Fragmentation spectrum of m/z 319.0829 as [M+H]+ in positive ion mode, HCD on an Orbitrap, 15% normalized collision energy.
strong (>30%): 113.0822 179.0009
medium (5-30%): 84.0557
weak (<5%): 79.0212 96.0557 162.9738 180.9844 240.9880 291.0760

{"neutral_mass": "318.0744", "formula": "C12H11ClN8O", "fragments": "113.0822 C4H9N4+; 96.0557 C4H6N3+; 84.0557 C3H6N3+", "smiles": "Cn1cnnc1CNC(=O)c1ccc(-n2cnnn2)cc1Cl"}
